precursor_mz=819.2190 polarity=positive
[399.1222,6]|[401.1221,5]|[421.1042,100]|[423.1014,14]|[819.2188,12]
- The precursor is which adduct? [2M+Na]+
- Exact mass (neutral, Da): 398.1146
- Assigned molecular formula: C20H19ClN4O3
- RDBE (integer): 13
- Which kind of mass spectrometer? Bruker timsTOF Pro 2
- Which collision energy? 20 eV
- Collision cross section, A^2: 266.9
